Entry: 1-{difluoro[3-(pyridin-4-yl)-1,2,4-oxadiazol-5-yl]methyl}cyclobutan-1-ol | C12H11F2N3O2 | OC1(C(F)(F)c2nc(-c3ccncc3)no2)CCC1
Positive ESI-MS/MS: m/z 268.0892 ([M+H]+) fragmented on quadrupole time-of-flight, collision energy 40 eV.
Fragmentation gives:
105.045 [67]
119.049 [5]
120.056 [9]
121.040 [47]
192.058 [18]
240.059 [100] (C10H8F2N3O2+)
268.090 [11] (C12H12F2N3O2+)
